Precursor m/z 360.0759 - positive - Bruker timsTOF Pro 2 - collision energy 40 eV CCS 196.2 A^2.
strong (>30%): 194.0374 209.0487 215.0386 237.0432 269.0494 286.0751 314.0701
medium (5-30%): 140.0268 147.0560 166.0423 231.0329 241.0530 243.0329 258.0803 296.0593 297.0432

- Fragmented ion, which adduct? [M+H]+
- Enter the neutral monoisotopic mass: 359.0673
- Which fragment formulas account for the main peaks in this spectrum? 314.0701 C16H13ClN3O2+, 237.0432 C11H10ClN2O2+, 194.0374 C10H9ClNO+
- m/z 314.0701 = C16H13ClN3O2+
- Suggest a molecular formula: C17H14ClN3O4
- Double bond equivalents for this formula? 12
- Proposed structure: O=C(NC1CCN(c2cccc(Cl)c2)C1=O)c1ccc(C(=O)O)nc1
- Title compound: 5-{[1-(3-chlorophenyl)-2-oxopyrrolidin-3-yl]carbamoyl}pyridine-2-carboxylic acid
